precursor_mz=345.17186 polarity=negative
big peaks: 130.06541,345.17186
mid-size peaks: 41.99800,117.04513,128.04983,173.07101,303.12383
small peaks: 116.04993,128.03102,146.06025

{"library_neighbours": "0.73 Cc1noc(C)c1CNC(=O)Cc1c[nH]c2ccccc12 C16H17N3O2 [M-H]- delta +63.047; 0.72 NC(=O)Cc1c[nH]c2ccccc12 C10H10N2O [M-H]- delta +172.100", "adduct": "[M-H]-", "neutral_mass": "346.1794", "candidate_formulas": "C11H20F2N10O (+0.5 ppm), C21H22N4O (-0.6 ppm), C16H22F4N4 (+3.1 ppm), C18H28F2O2S (+3.8 ppm); 23 CHNOPSFCl formulas within 5 ppm", "formula": "C21H22N4O", "fragments": "303.12383 C18H15N4O-; 130.06541 C9H8N-; 128.04983 C9H6N-", "diagnostic_ions": "41.99800 = cyanate", "name": "2-(1H-INDOL-3-YL)-N-{[1-(PROPAN-2-YL)-1H-1,3-BENZODIAZOL-5-YL]METHYL}ACETAMIDE", "smiles": "c1[nH]c2ccccc2c1CC(=O)NCc1ccc2c(c1)ncn2C(C)C", "instrument": "Orbitrap ID-X", "collision_energy": "stepped or merged NCE 20/45/60"}
